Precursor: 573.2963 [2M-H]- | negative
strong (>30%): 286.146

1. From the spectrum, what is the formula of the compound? C17H21NO3
2. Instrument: Bruker timsTOF Pro 2
3. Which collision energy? 20 eV
4. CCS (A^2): 243.6
